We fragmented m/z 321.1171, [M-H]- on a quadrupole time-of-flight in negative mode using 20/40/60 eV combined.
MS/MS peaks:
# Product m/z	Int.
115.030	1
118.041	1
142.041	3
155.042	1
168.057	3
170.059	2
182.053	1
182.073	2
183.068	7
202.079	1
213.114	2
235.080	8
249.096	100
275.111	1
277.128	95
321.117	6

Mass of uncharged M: 322.1241. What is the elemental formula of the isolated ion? C15H15F2N4O2-. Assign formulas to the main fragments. 277.128 C14H15F2N4-, 249.096 C12H11F2N4-, 235.080 C11H9F2N4-. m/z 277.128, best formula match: C14H15F2N4-. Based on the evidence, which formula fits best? C15H16F2N4O2. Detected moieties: carboxylic acid; pyrazole; pyrimidine. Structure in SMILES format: CC(C)c1nc(C=Cc2cnn(CC(F)F)c2)ncc1C(=O)O.
